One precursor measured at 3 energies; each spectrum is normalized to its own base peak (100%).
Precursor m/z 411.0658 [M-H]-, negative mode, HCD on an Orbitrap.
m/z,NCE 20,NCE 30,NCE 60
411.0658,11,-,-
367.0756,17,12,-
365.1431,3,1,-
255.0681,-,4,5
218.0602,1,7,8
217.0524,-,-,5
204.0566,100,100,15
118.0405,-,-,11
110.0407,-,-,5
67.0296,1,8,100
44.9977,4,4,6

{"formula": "C20H14ClFN4O3", "name": "7-(4-CHLOROPHENYL)-3-[(4-FLUOROPHENYL)CARBAMOYL]-4H,7H-PYRAZOLO[1,5-A]PYRIMIDINE-5-CARBOXYLIC ACID", "smiles": "O=C(O)C1=CC(c2ccc(Cl)cc2)n2ncc(C(=O)Nc3ccc(F)cc3)c2N1"}
